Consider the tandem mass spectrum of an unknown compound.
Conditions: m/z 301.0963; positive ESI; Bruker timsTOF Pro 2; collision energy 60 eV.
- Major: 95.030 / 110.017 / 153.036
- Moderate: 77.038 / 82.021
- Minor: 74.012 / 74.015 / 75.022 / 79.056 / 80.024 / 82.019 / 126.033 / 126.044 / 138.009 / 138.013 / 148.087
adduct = [M+Na]+
formula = C14H15FN2O3
smiles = n1oc(C)cc1CN(C)C(=O)c1ccc(OC)cc1F
